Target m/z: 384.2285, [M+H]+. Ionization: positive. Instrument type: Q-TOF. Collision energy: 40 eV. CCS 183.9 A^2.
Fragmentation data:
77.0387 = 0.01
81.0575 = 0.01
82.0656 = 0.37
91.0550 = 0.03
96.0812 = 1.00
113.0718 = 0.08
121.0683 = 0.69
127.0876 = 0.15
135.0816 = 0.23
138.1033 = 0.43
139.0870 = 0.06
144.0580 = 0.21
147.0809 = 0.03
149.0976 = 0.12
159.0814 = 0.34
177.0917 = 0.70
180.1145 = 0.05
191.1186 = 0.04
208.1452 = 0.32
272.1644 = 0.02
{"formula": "C22H29N3O3", "smiles": "COc1ccc(CCCC(=O)N2CCC3CCC32c2nnc(C(C)C)o2)cc1"}
